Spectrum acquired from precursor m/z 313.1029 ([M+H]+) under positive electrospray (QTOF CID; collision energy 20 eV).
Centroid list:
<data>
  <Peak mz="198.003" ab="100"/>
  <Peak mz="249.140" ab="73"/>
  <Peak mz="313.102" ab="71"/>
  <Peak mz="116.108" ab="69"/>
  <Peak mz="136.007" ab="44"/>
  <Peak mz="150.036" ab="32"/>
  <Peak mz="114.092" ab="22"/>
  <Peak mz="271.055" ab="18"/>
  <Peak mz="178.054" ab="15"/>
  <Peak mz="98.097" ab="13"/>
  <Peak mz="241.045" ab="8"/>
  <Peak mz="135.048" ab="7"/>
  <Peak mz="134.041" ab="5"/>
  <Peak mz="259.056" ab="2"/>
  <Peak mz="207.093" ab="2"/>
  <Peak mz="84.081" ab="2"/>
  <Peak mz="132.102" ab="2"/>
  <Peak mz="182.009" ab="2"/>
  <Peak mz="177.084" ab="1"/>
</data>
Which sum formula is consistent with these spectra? C14H17FN2O3S. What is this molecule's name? 4-fluoro-3-[(6-methyl-1,4-oxazepan-4-yl)sulfonyl]-1H-indole. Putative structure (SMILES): C1C(C)COCCN1S(=O)(=O)c1c[nH]c2cccc(F)c12.
